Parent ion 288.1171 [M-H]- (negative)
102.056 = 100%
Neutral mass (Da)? 289.1238. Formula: C12H17F2N3O3. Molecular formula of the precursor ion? C12H16F2N3O3-. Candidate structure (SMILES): Cc1nn(C(F)F)c(C)c1CC(=O)NC(C)(C)C(=O)O. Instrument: Bruker timsTOF Pro 2. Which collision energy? 40 eV. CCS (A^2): 168.1.
